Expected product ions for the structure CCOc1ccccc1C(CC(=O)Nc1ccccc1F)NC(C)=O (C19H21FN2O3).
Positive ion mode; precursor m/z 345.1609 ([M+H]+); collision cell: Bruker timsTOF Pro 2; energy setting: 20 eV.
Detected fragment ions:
**s (>30%)** 192.103,286.124
**m (5-30%)** 244.114,164.051,234.114,175.076,149.097,150.092,147.045
**w (<5%)** 138.036,138.072
Ion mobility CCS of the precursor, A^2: 183.8
